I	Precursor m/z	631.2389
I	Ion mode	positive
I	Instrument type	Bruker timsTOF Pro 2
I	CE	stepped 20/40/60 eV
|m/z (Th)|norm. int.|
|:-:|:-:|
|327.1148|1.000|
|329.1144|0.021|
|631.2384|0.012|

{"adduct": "[2M+Na]+", "formula": "C16H20N2O2S", "precursor_ion": "C32H40N4NaO4S2+"}
